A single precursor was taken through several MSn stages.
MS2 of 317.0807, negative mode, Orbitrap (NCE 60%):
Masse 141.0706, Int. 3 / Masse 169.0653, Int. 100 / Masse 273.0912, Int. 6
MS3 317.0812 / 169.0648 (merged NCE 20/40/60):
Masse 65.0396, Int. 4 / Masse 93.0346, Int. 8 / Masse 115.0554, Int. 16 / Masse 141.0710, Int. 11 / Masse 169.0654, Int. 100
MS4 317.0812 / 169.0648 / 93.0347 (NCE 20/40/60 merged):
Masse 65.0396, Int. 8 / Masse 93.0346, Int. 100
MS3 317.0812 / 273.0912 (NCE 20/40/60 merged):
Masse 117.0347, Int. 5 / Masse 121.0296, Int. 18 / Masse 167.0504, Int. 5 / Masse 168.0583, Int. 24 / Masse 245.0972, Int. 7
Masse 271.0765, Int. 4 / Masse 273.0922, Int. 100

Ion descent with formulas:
C20H13O4-, minus C8H4O3 gives C12H9O-, minus C6H4 gives C6H5O-
C20H13O4-, minus CO2 gives C19H13O2-
{"adduct": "[M-H]-", "formula": "C20H14O4", "name": "Fendizoic acid", "smiles": "O=C(O)c1ccccc1C(=O)c1ccc(O)c(-c2ccccc2)c1"}
